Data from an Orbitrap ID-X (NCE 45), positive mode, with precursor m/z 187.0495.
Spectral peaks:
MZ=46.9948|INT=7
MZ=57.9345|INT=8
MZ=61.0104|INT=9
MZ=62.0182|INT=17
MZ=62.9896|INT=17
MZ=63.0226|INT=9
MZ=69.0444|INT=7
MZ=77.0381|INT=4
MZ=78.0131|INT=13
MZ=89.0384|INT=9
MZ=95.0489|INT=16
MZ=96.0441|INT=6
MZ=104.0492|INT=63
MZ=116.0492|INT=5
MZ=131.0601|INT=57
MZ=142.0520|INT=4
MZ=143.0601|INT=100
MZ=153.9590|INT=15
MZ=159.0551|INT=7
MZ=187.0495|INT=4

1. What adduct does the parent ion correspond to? [M+H-H2O]+
2. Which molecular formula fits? C10H8N2O3
3. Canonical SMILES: O=C(O)c1cc(-n2ccnc2)ccc1O
